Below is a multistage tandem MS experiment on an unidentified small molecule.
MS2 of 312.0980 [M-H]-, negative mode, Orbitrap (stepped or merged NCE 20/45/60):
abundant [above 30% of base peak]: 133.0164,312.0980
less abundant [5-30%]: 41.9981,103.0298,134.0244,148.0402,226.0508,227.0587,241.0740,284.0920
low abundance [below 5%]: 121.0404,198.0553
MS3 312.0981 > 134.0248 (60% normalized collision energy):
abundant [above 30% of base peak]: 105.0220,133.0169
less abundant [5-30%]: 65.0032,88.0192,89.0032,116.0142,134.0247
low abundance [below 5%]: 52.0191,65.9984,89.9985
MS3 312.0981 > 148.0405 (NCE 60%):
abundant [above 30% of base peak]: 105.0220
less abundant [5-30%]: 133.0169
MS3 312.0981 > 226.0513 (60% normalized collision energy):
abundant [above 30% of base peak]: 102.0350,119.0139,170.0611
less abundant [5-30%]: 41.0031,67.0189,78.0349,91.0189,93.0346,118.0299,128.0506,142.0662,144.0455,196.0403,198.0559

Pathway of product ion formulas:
C16H14N3O4- -(C8H8N2O2)-> C8H6NO2-
Formula: C16H15N3O4
Smiles: COc1cc(C=NNC(=O)c2ccncc2)ccc1OC(C)=O
